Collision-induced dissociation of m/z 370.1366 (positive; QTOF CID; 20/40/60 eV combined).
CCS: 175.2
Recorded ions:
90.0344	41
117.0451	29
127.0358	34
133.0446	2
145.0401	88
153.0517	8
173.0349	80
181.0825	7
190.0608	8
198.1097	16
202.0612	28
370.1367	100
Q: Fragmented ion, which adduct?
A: [M+H]+
Q: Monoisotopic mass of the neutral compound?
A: 369.1289
Q: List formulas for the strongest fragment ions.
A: 202.0612 C10H8N3O2+; 198.1097 C11H14F2N+; 173.0349 C9H5N2O2+; 153.0517 C9H7F2+; 145.0401 C8H5N2O+; 127.0358 C7H5F2+; 117.0451 C7H5N2+; 90.0344 C6H4N+
Q: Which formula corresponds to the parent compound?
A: C20H17F2N3O2
Q: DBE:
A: 13
Q: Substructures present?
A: amide, benzene ring, pyrrolidine, aryl fluoride
Q: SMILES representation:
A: O=C(c1n[nH]c(=O)c2ccccc12)N1CCCC1Cc1cc(F)ccc1F
